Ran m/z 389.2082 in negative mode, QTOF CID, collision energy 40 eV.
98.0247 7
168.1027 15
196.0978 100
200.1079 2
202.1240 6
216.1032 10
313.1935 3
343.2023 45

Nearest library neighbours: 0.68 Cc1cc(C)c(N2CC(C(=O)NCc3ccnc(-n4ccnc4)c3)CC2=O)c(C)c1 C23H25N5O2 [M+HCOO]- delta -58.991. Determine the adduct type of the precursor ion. [M+HCOO]-. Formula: C20H28N2O3. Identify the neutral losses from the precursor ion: CH2O2 (formic acid from the adduct) to 343.2023. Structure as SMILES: Cc1cc(C)c(N2CC(C(=O)NC3(C)CCOCC3)CC2=O)c(C)c1.
